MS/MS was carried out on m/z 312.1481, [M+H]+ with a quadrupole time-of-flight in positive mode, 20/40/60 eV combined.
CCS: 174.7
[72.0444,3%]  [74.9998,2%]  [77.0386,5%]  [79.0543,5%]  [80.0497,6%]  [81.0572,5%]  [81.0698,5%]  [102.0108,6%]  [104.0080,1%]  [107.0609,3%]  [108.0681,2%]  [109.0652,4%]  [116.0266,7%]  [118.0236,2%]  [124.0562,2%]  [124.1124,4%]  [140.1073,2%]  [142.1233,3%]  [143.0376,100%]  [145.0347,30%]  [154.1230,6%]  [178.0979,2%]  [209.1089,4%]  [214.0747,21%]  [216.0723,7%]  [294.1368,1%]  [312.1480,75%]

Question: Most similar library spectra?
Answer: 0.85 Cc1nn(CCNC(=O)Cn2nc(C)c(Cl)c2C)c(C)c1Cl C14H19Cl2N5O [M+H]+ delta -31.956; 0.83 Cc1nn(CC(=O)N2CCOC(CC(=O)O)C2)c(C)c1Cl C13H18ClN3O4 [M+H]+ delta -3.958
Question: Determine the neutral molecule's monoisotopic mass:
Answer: 311.1401
Question: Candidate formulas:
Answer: C12H25NO6S (+1.8 ppm), C15H22ClN3O2 (+2.5 ppm), C16H25NOS2 (+9.9 ppm); 29 CHNOPSFCl formulas within 10 ppm
Question: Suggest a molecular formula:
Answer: C15H22ClN3O2
Question: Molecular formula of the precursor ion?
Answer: C15H23ClN3O2+
Question: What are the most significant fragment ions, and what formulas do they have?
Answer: 214.0747 C9H13ClN3O+, 154.1230 C9H16NO+, 143.0376 C6H8ClN2+, 81.0698 C6H9+, 81.0572 C5H7N+, 80.0497 C5H6N+, 79.0543 C6H7+, 77.0386 C6H5+
Question: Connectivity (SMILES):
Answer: Cc1nn(CC(=O)N2CCOC3CCCCC32)c(C)c1Cl
